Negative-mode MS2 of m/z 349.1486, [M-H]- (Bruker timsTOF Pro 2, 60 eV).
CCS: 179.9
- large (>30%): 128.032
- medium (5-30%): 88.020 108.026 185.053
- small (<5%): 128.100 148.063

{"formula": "C17H20F2N4O2", "smiles": "Cc1nn(C)c(C)c1CCC(=O)NCC(=O)Nc1ccc(F)c(F)c1"}
